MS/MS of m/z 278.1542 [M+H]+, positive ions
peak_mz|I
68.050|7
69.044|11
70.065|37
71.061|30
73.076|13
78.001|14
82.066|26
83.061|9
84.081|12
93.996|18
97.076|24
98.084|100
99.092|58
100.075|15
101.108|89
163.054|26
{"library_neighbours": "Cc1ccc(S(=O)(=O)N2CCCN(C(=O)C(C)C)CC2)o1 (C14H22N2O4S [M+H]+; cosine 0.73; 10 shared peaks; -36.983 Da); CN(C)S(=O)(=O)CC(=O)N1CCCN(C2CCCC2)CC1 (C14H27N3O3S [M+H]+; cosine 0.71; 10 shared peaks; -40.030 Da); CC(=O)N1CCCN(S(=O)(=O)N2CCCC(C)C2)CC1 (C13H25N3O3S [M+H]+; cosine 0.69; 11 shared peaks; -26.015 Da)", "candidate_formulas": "C19H19NO (+0.9 ppm), C16H20FNO2 (-3.2 ppm), C11H23N3O3S (+3.3 ppm); 13 CHNOPSFCl formulas within 10 ppm", "formula": "C11H23N3O3S", "fragments": "163.054 C5H11N2O2S+, 101.108 C5H13N2+, 99.092 C5H11N2+, 98.084 C5H10N2+, 97.076 C5H9N2+, 82.066 C5H8N+, 71.061 C3H7N2+, 70.065 C4H8N+", "groups": "amide; sulfonamide", "smiles": "CC(=O)N1CCCN(S(=O)(=O)N(C)C(C)C)CC1", "instrument": "Bruker timsTOF Pro 2", "collision_energy": "60 eV", "ccs": "157.0"}
